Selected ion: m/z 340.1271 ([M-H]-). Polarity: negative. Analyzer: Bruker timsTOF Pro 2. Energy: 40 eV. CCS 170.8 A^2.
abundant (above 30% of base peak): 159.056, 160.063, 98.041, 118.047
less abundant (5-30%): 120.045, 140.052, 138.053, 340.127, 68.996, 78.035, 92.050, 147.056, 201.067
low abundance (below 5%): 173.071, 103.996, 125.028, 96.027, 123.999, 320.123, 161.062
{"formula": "C16H18F3N3O2", "groups": "amide; nitrile; pyridine; trifluoromethyl", "smiles": "C=CCN(CC(F)(F)F)C(=O)CCc1c(C)[nH]c(=O)c(C#N)c1C", "name": "3-(5-cyano-2,4-dimethyl-6-oxo-1,6-dihydropyridin-3-yl)-N-(prop-2-en-1-yl)-N-(2,2,2-trifluoroethyl)propanamide"}
